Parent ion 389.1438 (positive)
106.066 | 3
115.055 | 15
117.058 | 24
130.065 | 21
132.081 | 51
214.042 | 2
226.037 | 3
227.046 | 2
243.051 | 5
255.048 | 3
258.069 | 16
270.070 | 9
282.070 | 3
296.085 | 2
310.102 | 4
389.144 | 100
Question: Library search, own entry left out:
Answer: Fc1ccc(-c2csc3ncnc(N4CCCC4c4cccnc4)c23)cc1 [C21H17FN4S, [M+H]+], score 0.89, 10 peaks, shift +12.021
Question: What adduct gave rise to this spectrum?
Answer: [M+H]+
Question: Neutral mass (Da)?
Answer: 388.1358
Question: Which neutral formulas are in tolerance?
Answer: C22H20N4OS (+1.9 ppm), C13H24Cl2F2N6O (+2.2 ppm), C18H25FO6S (+2.4 ppm), C12H21FN10S2 (-2.8 ppm), C18H26Cl2F4 (+4.5 ppm); 126 CHNOPSFCl formulas within 10 ppm
Question: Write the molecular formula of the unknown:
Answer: C22H20N4OS
Question: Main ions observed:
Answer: 132.081 C9H10N+, 130.065 C9H8N+, 117.058 C8H7N+
Question: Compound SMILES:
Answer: COc1ccc(-c2csc3ncnc(N4CCCC4c4cccnc4)c23)cc1
Question: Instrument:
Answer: Bruker timsTOF Pro 2
Question: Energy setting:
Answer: stepped 20/40/60 eV
Question: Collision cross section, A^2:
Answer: 190.8
